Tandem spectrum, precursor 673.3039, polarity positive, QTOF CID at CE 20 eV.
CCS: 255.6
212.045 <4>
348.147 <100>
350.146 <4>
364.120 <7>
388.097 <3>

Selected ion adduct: [2M+Na]+. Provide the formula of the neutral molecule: C14H23N5O2S. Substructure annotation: sulfonamide; imidazole; pyrazole. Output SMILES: c1(S(=O)(=O)NC(CC)c2cnn(CC)c2)cn(C(C)C)cn1.
